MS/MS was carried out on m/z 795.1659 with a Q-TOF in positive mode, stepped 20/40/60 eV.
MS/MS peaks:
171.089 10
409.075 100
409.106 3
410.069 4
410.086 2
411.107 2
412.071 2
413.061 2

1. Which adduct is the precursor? [2M+Na]+
2. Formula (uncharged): C18H18N4O2S2
3. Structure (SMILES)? O=C(CSCc1cc(=O)n2ccsc2n1)NCC1(c2ccccn2)CC1
